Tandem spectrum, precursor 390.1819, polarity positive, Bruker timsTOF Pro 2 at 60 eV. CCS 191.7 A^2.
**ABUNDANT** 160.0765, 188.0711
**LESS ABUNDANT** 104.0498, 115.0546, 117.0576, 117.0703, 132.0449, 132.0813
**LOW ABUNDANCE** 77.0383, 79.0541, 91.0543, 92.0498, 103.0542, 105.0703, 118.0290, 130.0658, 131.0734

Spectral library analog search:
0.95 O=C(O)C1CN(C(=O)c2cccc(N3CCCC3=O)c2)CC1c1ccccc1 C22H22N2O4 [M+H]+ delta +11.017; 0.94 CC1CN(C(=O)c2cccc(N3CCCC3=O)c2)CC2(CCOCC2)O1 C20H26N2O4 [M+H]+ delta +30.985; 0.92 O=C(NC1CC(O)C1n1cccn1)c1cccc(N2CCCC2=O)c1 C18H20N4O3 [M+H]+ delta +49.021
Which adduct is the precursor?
[M+H]+
Possible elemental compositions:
C23H23N3O3 (+1.8 ppm), C15H27F4N3O2S (-3.6 ppm), C18H29F2N3S2 (-6.4 ppm); 93 CHNOPSFCl formulas within 10 ppm
Candidate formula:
C23H23N3O3
What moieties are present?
amide, lactam, benzene ring, piperidine
Resolved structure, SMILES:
O=C1CCCN1c1cccc(C(=O)N2CCCCC2c2nc3ccccc3o2)c1
